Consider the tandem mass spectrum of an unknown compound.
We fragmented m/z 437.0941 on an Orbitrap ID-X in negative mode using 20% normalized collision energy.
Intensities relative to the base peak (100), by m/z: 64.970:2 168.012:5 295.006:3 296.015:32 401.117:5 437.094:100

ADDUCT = [M-H]-
PRECURSOR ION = C20H22ClN2O5S-
FRAGMENTS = 401.117 C20H21N2O5S-, 296.015 C13H11ClNO3S-, 168.012 C7H6NO2S-
NEUTRAL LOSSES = ClH (hydrogen chloride) to 401.117
FORMULA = C20H23ClN2O5S
RDBE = 10
GROUPS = amide, sulfonamide, benzene ring, aryl chloride
SMILES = O=C(COc1ccc(S(=O)(=O)NCc2ccccc2)cc1Cl)NCC1CCCO1
